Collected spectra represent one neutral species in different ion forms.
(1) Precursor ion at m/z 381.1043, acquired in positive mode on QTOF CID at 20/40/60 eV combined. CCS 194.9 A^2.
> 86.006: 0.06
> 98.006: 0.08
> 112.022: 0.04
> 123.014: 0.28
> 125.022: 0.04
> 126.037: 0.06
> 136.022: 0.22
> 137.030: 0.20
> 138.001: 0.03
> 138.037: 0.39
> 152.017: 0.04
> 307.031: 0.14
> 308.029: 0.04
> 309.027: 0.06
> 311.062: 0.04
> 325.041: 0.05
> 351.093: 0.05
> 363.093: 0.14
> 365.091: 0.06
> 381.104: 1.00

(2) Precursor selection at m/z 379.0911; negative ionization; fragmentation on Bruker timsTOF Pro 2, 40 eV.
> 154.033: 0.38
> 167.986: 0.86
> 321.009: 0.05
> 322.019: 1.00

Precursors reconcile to 380.0970 from 381.1043 as [M+H]+, 380.0984 from 379.0911 as [M-H]-.
Q: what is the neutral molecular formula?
C18H21ClN2O3S
Q: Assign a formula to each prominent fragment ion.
from the [M-H]- precursor, 322.019 C14H11ClN2O3S-; 321.009 C14H10ClN2O3S-; 167.986 C7H3ClNO2-; 154.033 C7H8NOS-
Common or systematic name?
N-[3-chloro-4-(2-methylpropoxy)phenyl]-2-(oxolan-2-yl)-1,3-thiazole-5-carboxamide
Proposed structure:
c1(OCC(C)C)ccc(NC(=O)c2cnc(C3CCCO3)s2)cc1Cl
